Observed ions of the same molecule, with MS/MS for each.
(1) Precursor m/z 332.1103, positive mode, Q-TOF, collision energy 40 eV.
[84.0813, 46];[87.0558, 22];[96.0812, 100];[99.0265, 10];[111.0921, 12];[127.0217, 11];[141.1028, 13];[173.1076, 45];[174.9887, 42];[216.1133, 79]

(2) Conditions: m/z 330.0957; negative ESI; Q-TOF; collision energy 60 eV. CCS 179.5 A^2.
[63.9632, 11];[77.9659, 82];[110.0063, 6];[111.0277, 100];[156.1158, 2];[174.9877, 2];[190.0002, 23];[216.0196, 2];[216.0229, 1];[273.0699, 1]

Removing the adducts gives 331.1030 from 332.1103 as [M+H]+, 331.1030 from 330.0957 as [M-H]-.
Formula: C13H21N3O3S2
Fragments: from the [M+H]+ precursor, 174.9887 C6H7O2S2+, 141.1028 C7H13N2O+, 96.0812 C6H10N+, 87.0558 C3H7N2O+, 84.0813 C5H10N+
Smiles: CCc1ccc(S(=O)(=O)NC2CCN(CC(N)=O)CC2)s1
